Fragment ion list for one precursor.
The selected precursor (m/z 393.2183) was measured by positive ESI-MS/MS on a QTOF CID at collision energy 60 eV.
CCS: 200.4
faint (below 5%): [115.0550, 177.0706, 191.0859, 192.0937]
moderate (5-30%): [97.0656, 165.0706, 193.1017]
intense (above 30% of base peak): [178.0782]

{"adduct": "[M+H]+", "formula": "C24H28N2O3", "groups": "urea; benzene ring; morpholine", "smiles": "O=C(NC1CCc2ccc(-c3ccccc3)cc21)N1CCOC2(CCOCC2)C1"}
